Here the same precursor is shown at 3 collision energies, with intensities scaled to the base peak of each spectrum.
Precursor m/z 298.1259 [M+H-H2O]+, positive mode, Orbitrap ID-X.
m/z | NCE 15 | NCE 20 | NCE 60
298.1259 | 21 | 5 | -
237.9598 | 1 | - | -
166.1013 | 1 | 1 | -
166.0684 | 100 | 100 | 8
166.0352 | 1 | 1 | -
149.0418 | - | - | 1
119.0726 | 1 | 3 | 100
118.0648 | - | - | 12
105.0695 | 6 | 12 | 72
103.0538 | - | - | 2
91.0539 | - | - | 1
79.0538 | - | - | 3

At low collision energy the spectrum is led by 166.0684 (C9H12NS+); at high energy, 119.0726 (C8H9N+) takes over.
1. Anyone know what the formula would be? C18H21NO2S
2. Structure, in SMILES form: C(=O)(Cc1cccc(C)c1)NCC(O)c1ccc(SC)cc1
